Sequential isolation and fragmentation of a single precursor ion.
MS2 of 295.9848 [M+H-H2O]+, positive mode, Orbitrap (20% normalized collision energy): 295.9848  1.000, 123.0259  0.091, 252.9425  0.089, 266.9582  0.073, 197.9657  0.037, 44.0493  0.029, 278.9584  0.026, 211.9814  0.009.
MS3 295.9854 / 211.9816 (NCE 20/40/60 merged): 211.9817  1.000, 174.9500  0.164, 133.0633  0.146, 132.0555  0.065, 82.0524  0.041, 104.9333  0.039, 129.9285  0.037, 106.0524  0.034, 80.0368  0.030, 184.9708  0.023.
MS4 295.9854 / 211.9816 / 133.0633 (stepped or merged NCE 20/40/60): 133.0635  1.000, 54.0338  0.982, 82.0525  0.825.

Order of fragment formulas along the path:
C11H11BrN3S+, minus C4H4S gives C7H7BrN3+, minus Br gives C7H7N3+
Provide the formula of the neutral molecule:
C11H12BrN3OS
What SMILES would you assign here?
CC(O)(CNc1ncc(Br)cn1)c1cccs1
